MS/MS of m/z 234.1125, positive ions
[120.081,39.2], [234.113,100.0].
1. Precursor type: [M+H]+
2. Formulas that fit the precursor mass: C13H15NO3 (+0.1 ppm), C11H17F2NS (+1.1 ppm), C6H15N7OS (-2.8 ppm), C7H16N5O2P (+4.6 ppm), C10H16FNO4 (-4.8 ppm); 6 CHNOPSFCl formulas within 5 ppm
3. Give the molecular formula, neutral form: C13H15NO3
4. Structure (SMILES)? Cc1ccccc1N1CC(C(=O)O)CCC1=O
5. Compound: 1-(2-methylphenyl)-6-oxopiperidine-3-carboxylic acid
6. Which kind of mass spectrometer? Orbitrap ID-X
7. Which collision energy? NCE 20%
